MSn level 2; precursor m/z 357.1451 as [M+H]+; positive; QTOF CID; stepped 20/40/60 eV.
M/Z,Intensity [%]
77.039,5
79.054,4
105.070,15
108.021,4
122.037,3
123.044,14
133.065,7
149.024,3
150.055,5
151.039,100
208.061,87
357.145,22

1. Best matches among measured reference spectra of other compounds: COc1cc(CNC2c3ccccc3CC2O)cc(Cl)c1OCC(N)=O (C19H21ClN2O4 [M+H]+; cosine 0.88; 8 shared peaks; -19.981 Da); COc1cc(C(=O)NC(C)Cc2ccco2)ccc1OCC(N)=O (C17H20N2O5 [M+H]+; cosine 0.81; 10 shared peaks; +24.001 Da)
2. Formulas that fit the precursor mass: C12H26ClN4O4P (-0.6 ppm), C19H20N2O5 (+1.7 ppm), C11H21F5N2O5 (+2.1 ppm); 82 CHNOPSFCl formulas within 10 ppm
3. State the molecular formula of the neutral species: C19H20N2O5
4. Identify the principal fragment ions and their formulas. 208.061 C10H10NO4+, 151.039 C8H7O3+, 105.070 C8H9+
5. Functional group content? amide, methoxy, benzene ring
6. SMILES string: COc1cc(C(=O)NC2COc3ccccc3C2)ccc1OCC(N)=O
